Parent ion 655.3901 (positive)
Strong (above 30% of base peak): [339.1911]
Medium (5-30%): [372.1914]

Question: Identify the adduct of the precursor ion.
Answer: [2M+Na]+
Question: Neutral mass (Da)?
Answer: 316.2012
Question: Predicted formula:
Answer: C16H24N6O
Question: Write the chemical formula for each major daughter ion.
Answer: 339.1911 C16H24N6NaO+
Question: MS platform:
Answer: Bruker timsTOF Pro 2
Question: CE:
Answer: 60 eV
Question: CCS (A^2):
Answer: 259.4
